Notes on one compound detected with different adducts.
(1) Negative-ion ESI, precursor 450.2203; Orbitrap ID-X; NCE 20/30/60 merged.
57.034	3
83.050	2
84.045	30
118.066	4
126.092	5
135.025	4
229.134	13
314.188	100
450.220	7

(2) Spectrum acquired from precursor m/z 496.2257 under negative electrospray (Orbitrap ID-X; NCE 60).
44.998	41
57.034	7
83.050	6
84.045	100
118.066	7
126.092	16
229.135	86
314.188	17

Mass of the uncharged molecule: 451.2276 from 450.2203 as [M-H]-, 451.2275 from 496.2257 as [M+HCOO]-.
1. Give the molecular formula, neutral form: C26H30FN3O3
2. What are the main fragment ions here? from the [M-H]- precursor, 314.188 C18H24N3O2-, 229.134 C14H17N2O-, 126.092 C7H12NO-, 118.066 C8H8N-, 84.045 C4H6NO-
3. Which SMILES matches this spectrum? O=C(NC(CN1CCCC1=O)c1ccccc1)C1CCCN(C(=O)Cc2ccc(F)cc2)C1
